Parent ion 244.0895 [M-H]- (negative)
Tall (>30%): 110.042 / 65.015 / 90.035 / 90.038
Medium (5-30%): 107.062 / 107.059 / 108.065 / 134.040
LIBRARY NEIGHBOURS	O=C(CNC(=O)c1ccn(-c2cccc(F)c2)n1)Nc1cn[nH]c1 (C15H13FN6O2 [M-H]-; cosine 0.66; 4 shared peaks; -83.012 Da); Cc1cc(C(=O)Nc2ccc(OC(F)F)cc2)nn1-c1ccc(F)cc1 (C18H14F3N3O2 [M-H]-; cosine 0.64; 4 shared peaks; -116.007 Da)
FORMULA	C13H12FN3O
PRECURSOR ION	C13H11FN3O-
FRAGMENTS	110.042 C6H5FN-; 107.059 C6H7N2-; 90.035 C6H4N-
SMILES	O=C(Nc1cccc(F)c1)c1cc(C2CC2)[nH]n1
INSTRUMENT	Bruker timsTOF Pro 2
COLLISION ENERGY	60 eV
CCS	157.5
